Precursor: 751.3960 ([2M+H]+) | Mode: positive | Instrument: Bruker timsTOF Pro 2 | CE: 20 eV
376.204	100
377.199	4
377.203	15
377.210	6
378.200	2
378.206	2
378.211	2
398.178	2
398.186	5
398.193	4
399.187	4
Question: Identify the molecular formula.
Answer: C23H25N3O2
Question: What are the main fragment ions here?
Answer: 376.204 C23H26N3O2+
